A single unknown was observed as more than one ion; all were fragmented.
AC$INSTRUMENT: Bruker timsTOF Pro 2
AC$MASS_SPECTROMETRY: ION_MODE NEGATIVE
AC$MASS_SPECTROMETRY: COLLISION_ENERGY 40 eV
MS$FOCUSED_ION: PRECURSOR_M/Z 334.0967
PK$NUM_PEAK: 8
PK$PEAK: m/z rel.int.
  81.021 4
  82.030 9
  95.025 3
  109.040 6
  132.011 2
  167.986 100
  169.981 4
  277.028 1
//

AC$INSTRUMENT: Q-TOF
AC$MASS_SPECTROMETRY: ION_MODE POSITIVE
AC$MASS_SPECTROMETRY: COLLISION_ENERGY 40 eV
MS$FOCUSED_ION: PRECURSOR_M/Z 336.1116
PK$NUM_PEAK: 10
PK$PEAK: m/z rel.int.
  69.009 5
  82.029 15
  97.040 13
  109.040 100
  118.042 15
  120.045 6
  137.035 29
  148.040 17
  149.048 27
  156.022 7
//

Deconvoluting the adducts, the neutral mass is 335.1040 from 334.0967 as [M-H]-, 335.1043 from 336.1116 as [M+H]+.
1. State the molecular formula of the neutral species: C16H18ClN3O3
2. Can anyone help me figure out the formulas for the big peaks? from the [M-H]- precursor, 167.986 C7H3ClNO2-, 109.040 C5H5N2O-, 95.025 C4H3N2O-
3. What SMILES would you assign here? CC(C)COc1ccc(NC(=O)Cn2cccnc2=O)cc1Cl
4. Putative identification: N-[3-chloro-4-(2-methylpropoxy)phenyl]-2-(2-oxo-1,2-dihydropyrimidin-1-yl)acetamide
